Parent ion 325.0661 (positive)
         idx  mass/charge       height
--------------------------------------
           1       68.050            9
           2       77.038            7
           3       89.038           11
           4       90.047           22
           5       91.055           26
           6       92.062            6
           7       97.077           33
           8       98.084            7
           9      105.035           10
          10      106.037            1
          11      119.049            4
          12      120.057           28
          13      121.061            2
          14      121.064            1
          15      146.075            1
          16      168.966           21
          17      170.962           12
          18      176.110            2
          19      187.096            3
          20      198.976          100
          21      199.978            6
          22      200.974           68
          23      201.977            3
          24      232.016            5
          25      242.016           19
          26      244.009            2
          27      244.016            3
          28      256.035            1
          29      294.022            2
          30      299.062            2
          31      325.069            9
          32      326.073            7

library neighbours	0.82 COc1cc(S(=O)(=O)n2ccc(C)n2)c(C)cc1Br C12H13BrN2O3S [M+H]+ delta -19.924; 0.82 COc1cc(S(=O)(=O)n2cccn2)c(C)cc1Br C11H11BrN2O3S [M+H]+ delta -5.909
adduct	[M+H]+
formula	C13H17BrN4O
precursor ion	C13H18BrN4O+
fragments	198.976 C8H8BrO+, 120.057 C6H6N3+, 91.055 C7H7+
diagnostic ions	91.055 = benzyl/tropylium; 77.038 = phenyl
smiles	COc1ccc(Br)c(CN(C)Cc2cn(C)nn2)c1
instrument	Bruker timsTOF Pro 2
collision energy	stepped 20/40/60 eV
ccs	164.1
